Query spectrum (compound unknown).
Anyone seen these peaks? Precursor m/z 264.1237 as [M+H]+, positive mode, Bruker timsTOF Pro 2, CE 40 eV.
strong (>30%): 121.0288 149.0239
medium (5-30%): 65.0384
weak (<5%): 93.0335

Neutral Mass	263.1158
Precursor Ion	C14H18NO4+
Fragments	149.0239 C8H5O3+, 121.0288 C7H5O2+, 93.0335 C6H5O+, 65.0384 C5H5+
Formula	C14H17NO4
Rdbe	7
Groups	carboxylic acid, amide, benzene ring
Smiles	CN(CC1CCOC1)C(=O)c1cccc(C(=O)O)c1
